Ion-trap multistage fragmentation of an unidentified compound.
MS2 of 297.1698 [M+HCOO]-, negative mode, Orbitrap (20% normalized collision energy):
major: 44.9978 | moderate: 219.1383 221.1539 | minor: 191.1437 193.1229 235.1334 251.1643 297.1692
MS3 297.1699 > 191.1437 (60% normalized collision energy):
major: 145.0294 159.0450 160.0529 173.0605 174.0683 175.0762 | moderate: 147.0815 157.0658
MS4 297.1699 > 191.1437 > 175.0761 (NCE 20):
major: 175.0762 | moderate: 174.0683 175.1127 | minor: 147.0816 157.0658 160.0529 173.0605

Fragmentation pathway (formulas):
C16H25O5- -(C3H6O4)-> C13H19O-
FORMULA	C15H24O3
CLASS	Organooxygen compounds / Carbonyl compounds
NAME	9alpha,11-Dihydroxydrim-7-en-6-one
SMILES	CC1=CC(=O)C2C(C)(C)CCCC2(C)C1(O)CO
